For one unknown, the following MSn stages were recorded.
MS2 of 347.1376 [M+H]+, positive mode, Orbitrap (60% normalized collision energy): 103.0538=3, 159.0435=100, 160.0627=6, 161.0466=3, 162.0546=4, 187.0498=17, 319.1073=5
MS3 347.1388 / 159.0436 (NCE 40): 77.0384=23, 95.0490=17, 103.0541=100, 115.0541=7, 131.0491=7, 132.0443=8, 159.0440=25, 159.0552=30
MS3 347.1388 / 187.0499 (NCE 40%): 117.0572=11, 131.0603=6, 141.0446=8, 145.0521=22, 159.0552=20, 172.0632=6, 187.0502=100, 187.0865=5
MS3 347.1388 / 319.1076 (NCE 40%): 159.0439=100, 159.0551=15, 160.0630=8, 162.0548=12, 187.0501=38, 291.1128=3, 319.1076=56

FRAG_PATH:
C21H19N2O3+, minus C11H12N2O gives C10H7O2+
C21H19N2O3+, minus C11H12O gives C10H7N2O2+
C21H19N2O3+, minus C2H4 gives C19H15N2O3+
Question: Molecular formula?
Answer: C21H18N2O3
Question: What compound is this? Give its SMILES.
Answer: CCOc1ccc(NC(=O)c2oc3ccccc3c2C)c2cccnc12
